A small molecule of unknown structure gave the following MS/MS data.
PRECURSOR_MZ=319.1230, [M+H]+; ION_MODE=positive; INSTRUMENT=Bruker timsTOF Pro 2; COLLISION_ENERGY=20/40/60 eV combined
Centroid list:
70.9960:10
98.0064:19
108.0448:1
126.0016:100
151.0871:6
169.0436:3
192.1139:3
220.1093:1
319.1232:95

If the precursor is [M+H]+, then M = 319.1230 - 1.0073 = 318.1157 Da.
Mass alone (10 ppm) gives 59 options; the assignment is C15H18N4O2S, error +2.1 ppm, RDBE 9.
Product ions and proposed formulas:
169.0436 C7H9N2OS+, loss of C8H10N2O
151.0871 C8H11N2O+, loss of C7H8N2OS
126.0016 C5H4NOS+, loss of C10H15N3O
98.0064 C4H4NS+, loss of C11H15N3O2
Fragments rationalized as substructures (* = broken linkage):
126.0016 *C(=O)c1scnc1C
98.0064 *c1scnc1C
Compound: COc1ccnc(N2CCN(C(=O)c3scnc3C)CC2)c1; Formula: C15H18N4O2S
